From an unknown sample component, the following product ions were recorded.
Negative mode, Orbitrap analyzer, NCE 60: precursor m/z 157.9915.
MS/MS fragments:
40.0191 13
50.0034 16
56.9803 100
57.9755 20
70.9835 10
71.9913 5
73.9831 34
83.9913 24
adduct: [M-H]-
formula: C5H5NO3S
groups: carboxylic acid, alcohol, thiazole
smiles: c1(C(=O)O)csc(CO)n1
